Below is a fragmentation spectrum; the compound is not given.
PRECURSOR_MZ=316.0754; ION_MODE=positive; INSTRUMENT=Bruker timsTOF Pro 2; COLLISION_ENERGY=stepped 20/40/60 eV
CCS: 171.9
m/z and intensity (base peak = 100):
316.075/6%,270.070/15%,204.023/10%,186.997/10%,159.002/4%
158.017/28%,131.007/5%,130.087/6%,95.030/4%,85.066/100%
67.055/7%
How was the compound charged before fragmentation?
[M+H]+
Candidate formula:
C14H15ClFNO4
Structure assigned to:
2-(4-chloro-3-fluorophenyl)-2-[(oxan-2-yl)formamido]acetic acid
SMILES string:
O=C(NC(C(=O)O)c1ccc(Cl)c(F)c1)C1CCCCO1
